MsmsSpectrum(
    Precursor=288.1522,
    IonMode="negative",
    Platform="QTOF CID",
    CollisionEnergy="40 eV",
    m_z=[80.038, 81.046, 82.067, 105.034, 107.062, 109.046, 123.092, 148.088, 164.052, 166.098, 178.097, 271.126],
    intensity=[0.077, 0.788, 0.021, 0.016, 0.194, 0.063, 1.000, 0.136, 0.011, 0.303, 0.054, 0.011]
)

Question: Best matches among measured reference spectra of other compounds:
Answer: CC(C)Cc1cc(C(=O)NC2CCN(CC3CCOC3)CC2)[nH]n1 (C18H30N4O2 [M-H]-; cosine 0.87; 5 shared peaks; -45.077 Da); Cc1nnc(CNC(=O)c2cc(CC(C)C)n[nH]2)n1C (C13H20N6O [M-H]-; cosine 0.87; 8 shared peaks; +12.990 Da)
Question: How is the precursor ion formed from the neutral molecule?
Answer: [M-H]-
Question: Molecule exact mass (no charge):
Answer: 289.1590
Question: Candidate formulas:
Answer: C16H20FN3O (+1.5 ppm), C13H21F2N3O2 (-2.4 ppm), C14H25FNO2P (-4.2 ppm), C10H22F3N3O3 (-6.4 ppm); 12 CHNOPSFCl formulas within 10 ppm
Question: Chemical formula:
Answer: C16H20FN3O
Question: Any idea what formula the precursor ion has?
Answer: C16H19FN3O-
Question: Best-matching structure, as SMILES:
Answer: CC(C)Cc1cc(C(=O)NCCc2ccc(F)cc2)[nH]n1
Question: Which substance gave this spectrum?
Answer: N-[2-(4-fluorophenyl)ethyl]-3-(2-methylpropyl)-1H-pyrazole-5-carboxamide
